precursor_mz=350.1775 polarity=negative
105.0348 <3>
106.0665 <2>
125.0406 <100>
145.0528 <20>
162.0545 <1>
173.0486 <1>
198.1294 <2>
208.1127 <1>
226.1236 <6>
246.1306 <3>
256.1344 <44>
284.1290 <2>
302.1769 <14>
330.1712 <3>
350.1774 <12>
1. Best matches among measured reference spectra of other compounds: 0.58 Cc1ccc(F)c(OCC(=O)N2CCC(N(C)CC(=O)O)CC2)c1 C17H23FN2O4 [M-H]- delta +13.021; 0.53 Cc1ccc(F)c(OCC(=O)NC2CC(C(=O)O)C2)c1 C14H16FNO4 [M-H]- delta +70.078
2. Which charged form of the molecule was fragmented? [M-H]-
3. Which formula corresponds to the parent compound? C19H26FNO4
4. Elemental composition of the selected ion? C19H25FNO4-
5. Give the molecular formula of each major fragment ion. 330.1712 C19H24NO4-, 256.1344 C16H18NO2-, 226.1236 C15H16NO-, 125.0406 C7H6FO-
6. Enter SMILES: CCOC1CC(NC(=O)COc2cc(C)ccc2F)C12CCOCC2
7. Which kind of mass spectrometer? Bruker timsTOF Pro 2
8. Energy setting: stepped 20/40/60 eV
9. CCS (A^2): 185.8
